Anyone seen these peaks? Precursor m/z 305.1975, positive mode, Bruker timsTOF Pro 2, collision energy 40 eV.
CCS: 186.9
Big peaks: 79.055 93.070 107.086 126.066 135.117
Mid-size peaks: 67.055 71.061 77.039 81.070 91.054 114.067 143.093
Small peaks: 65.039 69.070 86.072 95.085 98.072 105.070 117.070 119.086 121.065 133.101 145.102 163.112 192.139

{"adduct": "[M+H-H2O]+", "formula": "C16H26N4O3", "groups": "amide, alcohol", "name": "3-cyclohexyl-N-{[3-(dimethylamino)-1,2,4-oxadiazol-5-yl]methyl}-3-hydroxycyclobutane-1-carboxamide", "smiles": "CN(C)c1noc(CNC(=O)C2CC(O)(C3CCCCC3)C2)n1"}
